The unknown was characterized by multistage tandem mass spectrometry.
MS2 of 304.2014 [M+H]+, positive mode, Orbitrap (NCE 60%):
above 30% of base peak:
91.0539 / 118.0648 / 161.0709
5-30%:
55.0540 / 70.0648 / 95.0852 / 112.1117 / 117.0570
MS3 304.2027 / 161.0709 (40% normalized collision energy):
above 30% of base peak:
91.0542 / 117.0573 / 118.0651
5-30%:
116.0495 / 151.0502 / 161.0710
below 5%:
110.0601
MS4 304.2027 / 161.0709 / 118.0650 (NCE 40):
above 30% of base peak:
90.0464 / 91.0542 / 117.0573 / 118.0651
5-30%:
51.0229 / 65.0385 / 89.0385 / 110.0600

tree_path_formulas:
C17H26N3O2+, minus C8H17NO gives C9H9N2O+, minus CHNO gives C8H8N+
Question: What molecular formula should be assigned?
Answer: C17H25N3O2
Question: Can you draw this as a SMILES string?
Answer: COC1CCN(C(=O)Nc2cccc(C3CC3)n2)CC1(C)C
